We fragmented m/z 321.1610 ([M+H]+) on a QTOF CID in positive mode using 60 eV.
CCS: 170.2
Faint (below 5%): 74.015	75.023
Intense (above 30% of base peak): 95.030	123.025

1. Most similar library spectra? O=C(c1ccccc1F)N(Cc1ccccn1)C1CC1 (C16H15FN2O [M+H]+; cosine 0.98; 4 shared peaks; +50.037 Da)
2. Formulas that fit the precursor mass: C8H23F2N6O3P (0.0 ppm), C17H21FN2O3 (+0.3 ppm), C12H22ClFN6O (+3.0 ppm), C20H20N2O2 (+3.9 ppm), C12H24N4O4S (+5.9 ppm); 33 CHNOPSFCl formulas within 10 ppm
3. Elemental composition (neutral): C17H21FN2O3
4. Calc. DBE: 8
5. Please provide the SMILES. COC1CC(C(=O)N2CCCC2)N(C(=O)c2ccccc2F)C1
